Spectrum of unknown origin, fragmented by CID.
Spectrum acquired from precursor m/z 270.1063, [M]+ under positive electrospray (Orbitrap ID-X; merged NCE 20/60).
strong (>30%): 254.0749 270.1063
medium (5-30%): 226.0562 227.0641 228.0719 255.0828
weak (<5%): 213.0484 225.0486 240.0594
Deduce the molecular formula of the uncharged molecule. C15H16N3S+. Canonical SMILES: CNc1ccc2nc3ccc(=[N+](C)C)cc-3sc2c1.
